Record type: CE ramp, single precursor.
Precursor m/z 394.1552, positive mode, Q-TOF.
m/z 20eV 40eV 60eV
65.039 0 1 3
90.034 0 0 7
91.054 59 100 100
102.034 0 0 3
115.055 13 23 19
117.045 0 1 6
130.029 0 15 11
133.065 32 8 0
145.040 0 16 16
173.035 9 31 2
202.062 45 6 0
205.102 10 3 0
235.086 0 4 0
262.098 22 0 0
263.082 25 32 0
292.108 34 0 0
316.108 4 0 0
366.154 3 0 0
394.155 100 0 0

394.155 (C25H20N3O2+) dominates at low energy and 91.054 (C7H7+) at high energy.
1. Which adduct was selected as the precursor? [M+H]+
2. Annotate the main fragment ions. 292.108 C17H14N3O2+, 263.082 C16H11N2O2+, 262.098 C16H12N3O+, 202.062 C10H8N3O2+, 173.035 C9H5N2O2+, 145.040 C8H5N2O+, 130.029 C8H4NO+, 115.055 C9H7+
3. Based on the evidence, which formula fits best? C25H19N3O2
4. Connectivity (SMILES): O=C(NCC#Cc1ccccc1)c1nn(Cc2ccccc2)c(=O)c2ccccc12
